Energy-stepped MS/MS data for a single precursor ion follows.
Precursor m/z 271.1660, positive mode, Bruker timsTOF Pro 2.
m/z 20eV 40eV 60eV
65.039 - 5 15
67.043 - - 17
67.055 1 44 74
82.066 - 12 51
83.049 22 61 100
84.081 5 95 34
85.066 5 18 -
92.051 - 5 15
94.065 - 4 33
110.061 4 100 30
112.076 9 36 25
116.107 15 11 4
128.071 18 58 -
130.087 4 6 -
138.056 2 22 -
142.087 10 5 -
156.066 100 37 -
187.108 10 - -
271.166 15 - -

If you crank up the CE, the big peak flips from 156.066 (C7H10NO3+) to 83.049 (C5H7O+).
- So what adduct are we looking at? [M+H]+
- Interpreted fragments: 156.066 C7H10NO3+, 138.056 C7H8NO2+, 128.071 C6H10NO2+, 116.107 C6H14NO+, 112.076 C6H10NO+, 110.061 C6H8NO+, 94.065 C6H8N+, 92.051 C6H6N+
- Based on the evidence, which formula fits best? C13H22N2O4
- Give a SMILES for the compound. CN(C(=O)N1CCC(C(=O)O)CC1)C1CCOCC1
